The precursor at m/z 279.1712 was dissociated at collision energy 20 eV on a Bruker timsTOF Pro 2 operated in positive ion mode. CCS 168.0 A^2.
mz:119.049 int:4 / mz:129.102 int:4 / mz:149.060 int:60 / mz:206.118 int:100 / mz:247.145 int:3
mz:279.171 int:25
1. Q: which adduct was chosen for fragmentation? [M+H]+
2. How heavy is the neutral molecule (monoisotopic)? 278.1630
3. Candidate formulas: C15H22N2O3 (+3.2 ppm), C13H24F2N2S (+3.9 ppm), C10H23ClN6O (+6.2 ppm), C12H26N2O3S (-9.0 ppm), C10H20F2N6O (-9.9 ppm); 14 CHNOPSFCl formulas within 10 ppm
4. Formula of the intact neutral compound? C15H22N2O3
5. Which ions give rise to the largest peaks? 206.118 C12H16NO2+, 149.060 C9H9O2+, 129.102 C6H13N2O+
6. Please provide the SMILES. CCNC(=O)CN(CC)Cc1cccc(C(=O)OC)c1
